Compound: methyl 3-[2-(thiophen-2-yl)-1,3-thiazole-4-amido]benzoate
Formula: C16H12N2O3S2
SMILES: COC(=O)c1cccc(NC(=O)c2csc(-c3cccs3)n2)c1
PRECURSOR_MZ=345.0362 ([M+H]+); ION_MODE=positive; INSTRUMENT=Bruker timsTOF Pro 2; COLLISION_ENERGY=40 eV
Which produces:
pk 122.007 57; pk 124.003 3; pk 165.979 27; pk 167.974 3; pk 193.974 100; pk 327.025 5
Collision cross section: 182.2
